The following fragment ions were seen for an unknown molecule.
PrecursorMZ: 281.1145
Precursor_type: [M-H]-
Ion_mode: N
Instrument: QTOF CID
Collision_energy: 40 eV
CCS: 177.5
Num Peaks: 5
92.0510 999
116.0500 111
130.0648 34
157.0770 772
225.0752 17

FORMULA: C14H14N6O
SMILES: Cc1cc(C(=O)Nc2nncn2C)nn1-c1ccccc1
